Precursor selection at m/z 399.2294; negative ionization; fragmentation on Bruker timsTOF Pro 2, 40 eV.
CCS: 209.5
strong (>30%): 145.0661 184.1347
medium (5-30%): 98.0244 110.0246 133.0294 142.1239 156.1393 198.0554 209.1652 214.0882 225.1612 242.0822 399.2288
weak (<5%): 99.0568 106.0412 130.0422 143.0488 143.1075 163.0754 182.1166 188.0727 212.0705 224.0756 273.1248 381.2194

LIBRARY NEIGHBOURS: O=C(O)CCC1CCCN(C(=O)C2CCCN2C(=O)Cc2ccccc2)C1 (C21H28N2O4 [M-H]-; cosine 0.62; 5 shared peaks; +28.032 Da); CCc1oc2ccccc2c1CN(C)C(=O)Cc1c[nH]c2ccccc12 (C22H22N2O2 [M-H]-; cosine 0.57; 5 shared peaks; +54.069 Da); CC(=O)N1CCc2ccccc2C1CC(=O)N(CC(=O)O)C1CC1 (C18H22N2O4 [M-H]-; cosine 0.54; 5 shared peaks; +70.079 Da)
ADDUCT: [M-H]-
FORMULA: C23H32N2O4
PRECURSOR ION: C23H31N2O4-
FRAGMENTS: 225.1612 C12H21N2O2-; 184.1347 C10H18NO2-; 156.1393 C9H18NO-; 145.0661 C10H9O-; 142.1239 C8H16NO-
RDBE: 9
GROUPS: amide, alcohol, benzene ring, pyrrolidine, furan
NAME: rac-2-ethyl-N-[(3R,4R)-1-(3-ethyl-2-methylpentanoyl)-4-hydroxypyrrolidin-3-yl]-1-benzofuran-3-carboxamide
SMILES: CCc1oc2ccccc2c1C(=O)NC1CN(C(=O)C(C)C(CC)CC)CC1O
